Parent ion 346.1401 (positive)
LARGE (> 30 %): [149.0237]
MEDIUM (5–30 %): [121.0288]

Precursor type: [M+H]+. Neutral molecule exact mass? 345.1325. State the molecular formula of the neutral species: C17H19N3O5. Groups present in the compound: amide, benzene ring, morpholine. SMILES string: CC(C)c1nnc(C2COCCN2C(=O)c2ccc3c(c2)OCO3)o1. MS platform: Bruker timsTOF Pro 2. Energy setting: 40 eV. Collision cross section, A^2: 181.8.
